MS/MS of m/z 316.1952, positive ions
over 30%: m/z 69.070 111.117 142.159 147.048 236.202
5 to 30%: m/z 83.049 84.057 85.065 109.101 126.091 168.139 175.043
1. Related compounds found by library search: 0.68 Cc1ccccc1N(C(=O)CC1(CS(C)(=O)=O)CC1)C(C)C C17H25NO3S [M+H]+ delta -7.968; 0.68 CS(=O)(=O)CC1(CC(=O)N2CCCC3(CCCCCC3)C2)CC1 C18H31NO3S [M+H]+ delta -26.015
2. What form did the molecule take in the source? [M+H]+
3. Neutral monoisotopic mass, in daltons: 315.1868
4. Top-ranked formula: C16H29NO3S
5. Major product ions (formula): 236.202 C15H26NO+; 147.048 C6H11O2S+; 142.159 C9H20N+; 126.091 C7H12NO+; 111.117 C8H15+; 109.101 C8H13+; 83.049 C5H7O+; 69.070 C5H9+
6. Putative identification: 2-[1-(methanesulfonylmethyl)cyclopropyl]-N-methyl-N-[(4-methylcyclohexyl)methyl]acetamide
7. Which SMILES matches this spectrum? C(C1CCC(C)CC1)N(C)C(=O)CC1(CS(C)(=O)=O)CC1
8. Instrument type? Bruker timsTOF Pro 2
9. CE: 40 eV
